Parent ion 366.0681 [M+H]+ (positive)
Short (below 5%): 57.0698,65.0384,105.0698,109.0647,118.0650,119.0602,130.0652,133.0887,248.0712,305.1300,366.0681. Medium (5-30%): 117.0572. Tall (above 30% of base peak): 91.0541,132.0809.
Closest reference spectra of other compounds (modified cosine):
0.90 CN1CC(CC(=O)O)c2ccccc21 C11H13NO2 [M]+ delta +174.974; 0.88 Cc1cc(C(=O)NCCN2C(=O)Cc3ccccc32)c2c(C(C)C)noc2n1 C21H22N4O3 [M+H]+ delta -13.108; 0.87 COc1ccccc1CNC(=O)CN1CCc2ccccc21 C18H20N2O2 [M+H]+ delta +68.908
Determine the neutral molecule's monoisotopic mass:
365.0601
Possible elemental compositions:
C10H11F3N7O3P (-1.3 ppm), C16H16ClN3O3S (+2.0 ppm), C15H16N3O4PS (+2.5 ppm); 71 CHNOPSFCl formulas within 5 ppm
Neutral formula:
C16H16ClN3O3S
What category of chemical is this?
Benzene and substituted derivatives / Benzenesulfonamides
Q: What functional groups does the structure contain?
amide, aniline nitrogen, sulfonamide, benzene ring, aryl chloride
Exam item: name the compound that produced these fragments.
Indapamide
Structure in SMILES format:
c1cccc2c1CC(C)N2NC(=O)c1ccc(Cl)c(S(N)(=O)=O)c1
Which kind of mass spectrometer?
Orbitrap ID-X
Which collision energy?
NCE 15/20/60 merged
